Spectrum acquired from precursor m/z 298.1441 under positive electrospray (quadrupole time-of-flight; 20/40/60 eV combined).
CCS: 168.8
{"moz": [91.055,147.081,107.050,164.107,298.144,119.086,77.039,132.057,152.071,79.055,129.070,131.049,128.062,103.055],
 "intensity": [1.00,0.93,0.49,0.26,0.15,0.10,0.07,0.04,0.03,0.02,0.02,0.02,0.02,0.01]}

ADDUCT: [M+H]+
FORMULA: C18H19NO3
SMILES: CC(NC(=O)Cc1ccc(O)cc1)C1COc2ccccc21
